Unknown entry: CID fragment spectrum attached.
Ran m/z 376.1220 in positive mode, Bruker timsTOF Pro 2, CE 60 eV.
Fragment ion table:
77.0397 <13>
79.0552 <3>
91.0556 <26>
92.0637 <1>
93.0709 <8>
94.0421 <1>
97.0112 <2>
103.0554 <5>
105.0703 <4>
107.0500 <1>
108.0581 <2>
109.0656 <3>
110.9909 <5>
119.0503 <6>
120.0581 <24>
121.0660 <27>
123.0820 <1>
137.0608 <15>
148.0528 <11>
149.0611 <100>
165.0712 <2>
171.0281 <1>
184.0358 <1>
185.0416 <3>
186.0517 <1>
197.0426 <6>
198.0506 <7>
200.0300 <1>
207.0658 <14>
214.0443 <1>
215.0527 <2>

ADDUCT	[M+H]+
FORMULA	C19H21NO5S
SMILES	c1sccc1C1CN(C(=O)c2cc(C)c(OCC(=O)O)c(C)c2)CCO1
